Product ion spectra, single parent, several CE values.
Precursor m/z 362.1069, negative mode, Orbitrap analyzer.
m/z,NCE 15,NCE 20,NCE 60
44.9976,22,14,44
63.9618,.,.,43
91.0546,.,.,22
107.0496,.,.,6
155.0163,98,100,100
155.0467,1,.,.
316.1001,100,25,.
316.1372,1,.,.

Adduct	[M+HCOO]-
Formula	C17H19NO3S
Smiles	Cc1ccc(S(=O)(=O)CCCC(=O)Nc2ccccc2)cc1
Name	N-phenyl-4-tosylbutanamide
